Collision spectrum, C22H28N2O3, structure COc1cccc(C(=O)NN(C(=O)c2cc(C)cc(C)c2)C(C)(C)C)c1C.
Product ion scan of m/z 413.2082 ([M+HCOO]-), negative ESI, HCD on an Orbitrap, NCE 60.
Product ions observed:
BIG PEAKS [over 30%]	105.0705 [C8H9-],149.0604 [C9H9O2-]
MID-SIZE PEAKS [5 to 30%]	44.9978
SMALL PEAKS [up to 5%]	204.1381
